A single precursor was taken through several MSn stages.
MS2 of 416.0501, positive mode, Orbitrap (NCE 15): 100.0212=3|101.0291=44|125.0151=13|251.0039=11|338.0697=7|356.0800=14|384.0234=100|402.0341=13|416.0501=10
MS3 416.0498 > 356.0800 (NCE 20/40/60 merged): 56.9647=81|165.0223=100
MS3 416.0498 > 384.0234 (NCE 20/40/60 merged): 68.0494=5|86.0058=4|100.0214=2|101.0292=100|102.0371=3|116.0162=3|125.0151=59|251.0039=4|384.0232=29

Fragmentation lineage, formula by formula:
C16H19ClN3O4S2+ -(CH4O)-> C15H15ClN3O3S2+
1. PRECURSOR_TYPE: [M+H]+
2. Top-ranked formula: C16H18ClN3O4S2
3. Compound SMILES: COC(=O)c1cn(Cc2ccc(Cl)cc2)nc1S(=O)(=O)N1CCSCC1
